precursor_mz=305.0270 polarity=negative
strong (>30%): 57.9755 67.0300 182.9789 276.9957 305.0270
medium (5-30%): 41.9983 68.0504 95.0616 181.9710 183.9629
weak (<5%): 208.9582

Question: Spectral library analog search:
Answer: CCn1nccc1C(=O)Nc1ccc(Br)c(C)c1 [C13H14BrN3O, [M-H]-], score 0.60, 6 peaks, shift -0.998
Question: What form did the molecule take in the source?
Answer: [M-H]-
Question: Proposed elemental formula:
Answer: C13H11ClN4OS
Question: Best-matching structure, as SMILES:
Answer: CCn1nccc1C(=O)Nc1nc2c(Cl)cccc2s1
Question: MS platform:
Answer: Orbitrap ID-X
Question: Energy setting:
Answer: NCE 45
